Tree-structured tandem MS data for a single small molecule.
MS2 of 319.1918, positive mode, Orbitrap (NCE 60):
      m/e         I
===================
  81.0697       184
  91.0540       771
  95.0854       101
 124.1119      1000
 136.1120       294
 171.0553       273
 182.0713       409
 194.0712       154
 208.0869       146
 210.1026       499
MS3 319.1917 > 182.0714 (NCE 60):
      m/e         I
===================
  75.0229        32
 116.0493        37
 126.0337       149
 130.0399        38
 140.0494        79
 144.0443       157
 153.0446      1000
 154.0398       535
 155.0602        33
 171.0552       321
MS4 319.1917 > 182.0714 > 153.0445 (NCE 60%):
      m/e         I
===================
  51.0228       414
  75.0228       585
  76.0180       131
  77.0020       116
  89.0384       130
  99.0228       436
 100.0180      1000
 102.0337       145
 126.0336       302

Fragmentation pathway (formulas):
C20H23N4+ -(C9H15N)-> C11H8N3+ -(CH3N)-> C10H5N2+
ADDUCT: [M+H]+
FORMULA: C20H22N4
SMILES: N#Cc1cc(N2CC(N3CC4CCCC4C3)C2)nc2ccccc12
